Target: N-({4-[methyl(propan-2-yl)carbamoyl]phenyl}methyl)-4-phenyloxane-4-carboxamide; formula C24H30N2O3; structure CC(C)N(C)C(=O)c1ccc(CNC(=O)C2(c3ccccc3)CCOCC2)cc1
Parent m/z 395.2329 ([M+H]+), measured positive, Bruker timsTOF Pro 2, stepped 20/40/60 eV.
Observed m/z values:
abundant (over 30%): 91.055 [C7H7+]	131.086 [C10H11+]	161.097 [C11H13O+]	207.150 [C12H19N2O+]	395.234 [C24H31N2O3+] | less abundant (5 to 30%): 72.081 [C4H10N+]	103.055 [C8H7+]	105.071 [C8H9+]	117.071 [C9H9+]	120.081 [C8H10N+]	128.063 [C10H8+]	134.061 [C8H8NO+]	143.086 [C11H11+]	148.076 [C9H10NO+]	165.103 [C9H13N2O+]	190.123 [C12H16NO+]
Collision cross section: 199.6
